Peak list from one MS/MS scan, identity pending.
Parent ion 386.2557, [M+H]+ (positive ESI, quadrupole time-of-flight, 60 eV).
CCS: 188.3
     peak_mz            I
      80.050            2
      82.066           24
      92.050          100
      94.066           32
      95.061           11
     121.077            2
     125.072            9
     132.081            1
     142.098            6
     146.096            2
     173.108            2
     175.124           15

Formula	C21H31N5O2
Groups	amide, tertiary amine, urea, pyridine, piperidine
Smiles	CC(C)C(=O)N1CCC2C(C1)NC(=O)N2C1CCN(Cc2cccnc2)CC1
